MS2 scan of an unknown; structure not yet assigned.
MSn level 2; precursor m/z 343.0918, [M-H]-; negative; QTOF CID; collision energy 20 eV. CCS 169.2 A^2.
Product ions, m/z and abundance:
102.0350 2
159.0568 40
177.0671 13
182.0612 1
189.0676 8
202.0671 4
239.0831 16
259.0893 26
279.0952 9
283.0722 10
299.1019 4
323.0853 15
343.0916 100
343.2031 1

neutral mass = 344.0984
precursor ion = C15H14F3N2O4-
fragments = 323.0853 C15H13F2N2O4-, 299.1019 C14H14F3N2O2-, 283.0722 C15H11N2O4-, 279.0952 C14H13F2N2O2-, 259.0893 C14H12FN2O2-, 239.0831 C14H11N2O2-, 177.0671 C9H9N2O2-, 159.0568 C9H7N2O-
neutral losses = FH (hydrogen fluoride) to 323.0853, CO2 (carbon dioxide) to 299.1019
formula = C15H15F3N2O4
rdbe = 8
groups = carboxylic acid; amide; benzene ring; pyrrolidine; trifluoromethyl
smiles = CNC(=O)c1cccc(C(=O)N2CC(C(=O)O)C(C(F)(F)F)C2)c1
